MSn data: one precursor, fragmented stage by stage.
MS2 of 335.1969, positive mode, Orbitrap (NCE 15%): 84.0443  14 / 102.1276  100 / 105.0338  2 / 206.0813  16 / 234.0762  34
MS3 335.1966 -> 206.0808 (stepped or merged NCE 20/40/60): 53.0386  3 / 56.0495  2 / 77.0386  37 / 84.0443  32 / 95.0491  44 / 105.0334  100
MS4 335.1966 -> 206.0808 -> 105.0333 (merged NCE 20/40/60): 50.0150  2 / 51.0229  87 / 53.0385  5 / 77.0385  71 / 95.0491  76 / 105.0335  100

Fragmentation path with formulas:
C18H27N2O4+ -(C7H15NO)-> C11H12NO3+ -(C4H7NO2)-> C7H5O+
Question: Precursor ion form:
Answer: [M+H]+
Question: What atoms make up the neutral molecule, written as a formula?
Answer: C18H26N2O4
Question: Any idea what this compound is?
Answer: proglumide
Question: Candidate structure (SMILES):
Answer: CCCN(CCC)C(=O)C(CCC(=O)O)NC(=O)c1ccccc1
